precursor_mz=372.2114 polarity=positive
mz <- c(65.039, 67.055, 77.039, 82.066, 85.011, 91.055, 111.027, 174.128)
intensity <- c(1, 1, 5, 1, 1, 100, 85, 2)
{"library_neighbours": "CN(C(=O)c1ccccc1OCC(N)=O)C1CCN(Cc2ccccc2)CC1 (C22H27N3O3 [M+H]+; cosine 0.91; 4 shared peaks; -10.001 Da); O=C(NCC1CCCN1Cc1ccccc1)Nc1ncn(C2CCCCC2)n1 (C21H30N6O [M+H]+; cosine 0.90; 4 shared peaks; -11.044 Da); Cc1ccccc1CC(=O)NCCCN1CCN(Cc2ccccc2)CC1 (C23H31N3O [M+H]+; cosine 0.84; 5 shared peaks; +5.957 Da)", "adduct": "[M+H]+", "formula": "C21H29N3OS", "smiles": "Cc1ccsc1CNC(=O)CN(C)CC1CCN(Cc2ccccc2)C1", "name": "2-{[(1-benzylpyrrolidin-3-yl)methyl](methyl)amino}-N-[(3-methylthiophen-2-yl)methyl]acetamide", "instrument": "Bruker timsTOF Pro 2", "collision_energy": "60 eV", "ccs": "189.1"}
